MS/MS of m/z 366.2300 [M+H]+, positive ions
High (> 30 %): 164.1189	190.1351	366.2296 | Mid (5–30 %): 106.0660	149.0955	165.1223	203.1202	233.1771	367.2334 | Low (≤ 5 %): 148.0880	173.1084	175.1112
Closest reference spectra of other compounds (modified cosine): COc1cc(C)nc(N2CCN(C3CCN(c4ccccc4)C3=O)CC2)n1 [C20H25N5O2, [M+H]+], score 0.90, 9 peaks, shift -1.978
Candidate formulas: C17H35NO5S (-2.4 ppm), C21H27N5O (+3.2 ppm), C15H32ClN5O3 (+9.2 ppm); 24 CHNOPSFCl formulas within 10 ppm
What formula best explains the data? C21H27N5O
Q: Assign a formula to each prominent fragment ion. 233.1771 C13H21N4+; 190.1351 C11H16N3+; 164.1189 C9H14N3+
Translate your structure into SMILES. C1CN(c2cc(C(C)C)ncn2)CCN1C1CCN(c2ccccc2)C1=O
Instrument: Bruker timsTOF Pro 2
Which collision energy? 40 eV
CCS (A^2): 192.3
